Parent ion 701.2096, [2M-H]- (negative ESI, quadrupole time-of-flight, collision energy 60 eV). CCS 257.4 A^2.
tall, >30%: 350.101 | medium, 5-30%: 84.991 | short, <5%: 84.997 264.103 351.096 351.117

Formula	C18H16F3NO3
Groups	amide, phenol, benzene ring, trifluoromethyl
Smiles	O=C(Cc1ccc(O)cc1)NC1(c2cccc(OC(F)(F)F)c2)CC1
